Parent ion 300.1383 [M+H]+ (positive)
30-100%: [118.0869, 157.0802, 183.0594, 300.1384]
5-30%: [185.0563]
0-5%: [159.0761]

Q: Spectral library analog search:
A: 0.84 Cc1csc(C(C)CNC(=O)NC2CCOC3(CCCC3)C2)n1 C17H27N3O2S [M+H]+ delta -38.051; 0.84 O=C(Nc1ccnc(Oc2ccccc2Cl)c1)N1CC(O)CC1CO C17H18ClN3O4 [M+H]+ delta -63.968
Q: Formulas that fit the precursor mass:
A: C11H15F2N7O (+1.4 ppm), C13H21N3O3S (+2.2 ppm), C10H25N3O3S2 (-9.1 ppm); 30 CHNOPSFCl formulas within 10 ppm
Q: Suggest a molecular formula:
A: C13H21N3O3S
Q: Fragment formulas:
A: 183.0594 C8H11N2OS+, 159.0761 C6H11N2O3+, 157.0802 C7H13N2S+, 118.0869 C5H12NO2+
Q: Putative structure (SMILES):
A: COC1COCC1NC(=O)Nc1ncc(C(C)(C)C)s1
Q: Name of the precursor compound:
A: rac-1-(5-tert-butyl-1,3-thiazol-2-yl)-3-[(3R,4R)-4-methoxyoxolan-3-yl]urea
Q: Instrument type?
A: Bruker timsTOF Pro 2
Q: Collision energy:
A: 20 eV
Q: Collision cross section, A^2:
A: 170.0
